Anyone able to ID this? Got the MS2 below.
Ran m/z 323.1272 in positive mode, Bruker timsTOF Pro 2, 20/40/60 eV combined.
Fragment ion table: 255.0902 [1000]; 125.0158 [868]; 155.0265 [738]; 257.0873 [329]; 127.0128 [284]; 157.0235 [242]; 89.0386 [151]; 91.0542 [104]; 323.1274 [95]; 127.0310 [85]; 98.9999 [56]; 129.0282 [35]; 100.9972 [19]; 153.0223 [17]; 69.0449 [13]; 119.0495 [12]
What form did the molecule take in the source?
[M+H]+
Q: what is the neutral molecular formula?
C15H19ClN4O2
Molecular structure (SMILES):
O(C)c1ccc(Cl)cc1CNC(=O)NC(C)Cn1ccnc1
